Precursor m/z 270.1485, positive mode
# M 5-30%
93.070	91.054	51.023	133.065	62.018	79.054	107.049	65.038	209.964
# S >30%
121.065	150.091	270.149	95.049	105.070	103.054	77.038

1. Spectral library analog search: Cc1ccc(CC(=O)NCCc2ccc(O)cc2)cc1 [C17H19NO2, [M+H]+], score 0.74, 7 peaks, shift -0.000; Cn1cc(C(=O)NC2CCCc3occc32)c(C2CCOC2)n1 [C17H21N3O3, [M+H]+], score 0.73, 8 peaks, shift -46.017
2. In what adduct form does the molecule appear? [M+H-H2O]+
3. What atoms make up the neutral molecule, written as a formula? C17H21NO3
4. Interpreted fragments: 150.091 C9H12NO+, 121.065 C8H9O+, 95.049 C6H7O+
5. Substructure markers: 107.049 = hydroxybenzyl; 91.054 = benzyl/tropylium; 77.038 = phenyl
6. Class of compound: Benzene and substituted derivatives / Phenethylamines
7. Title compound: ritodrine
8. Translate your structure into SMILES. CC(NCCc1ccc(O)cc1)C(O)c1ccc(O)cc1
9. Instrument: Orbitrap ID-X, MSn scans merged into one pseudo-MS2
10. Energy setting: merged NCE 20/30/40/60
